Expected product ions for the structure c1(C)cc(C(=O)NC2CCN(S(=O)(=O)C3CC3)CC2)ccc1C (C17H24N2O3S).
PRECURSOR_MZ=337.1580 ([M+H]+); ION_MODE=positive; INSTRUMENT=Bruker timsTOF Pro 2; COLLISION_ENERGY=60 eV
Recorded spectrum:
77.0384 <20>, 79.0539 <26>, 81.0709 <8>, 84.0812 <3>, 91.0515 <32>, 91.0546 <100>, 93.0143 <3>, 103.0541 <10>, 105.0707 <53>, 110.0390 <4>, 112.0526 <3>, 115.0544 <4>, 121.0089 <4>, 133.0656 <36>, 141.0728 <3>, 164.0128 <5>, 165.0681 <3>, 175.0736 <3>, 232.0734 <5>
